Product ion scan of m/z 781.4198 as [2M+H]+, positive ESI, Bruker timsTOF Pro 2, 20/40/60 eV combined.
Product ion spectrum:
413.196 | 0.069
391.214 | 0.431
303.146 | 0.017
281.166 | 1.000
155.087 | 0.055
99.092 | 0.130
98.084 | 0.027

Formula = C23H26N4O2
Groups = amide; tertiary amine; benzene ring; piperazine
Smiles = CC(C(=O)N1CCN(C)C(c2nc(C3CC3)no2)C1)c1ccc2ccccc2c1
Name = 1-[3-(3-cyclopropyl-1,2,4-oxadiazol-5-yl)-4-methylpiperazin-1-yl]-2-(naphthalen-2-yl)propan-1-one
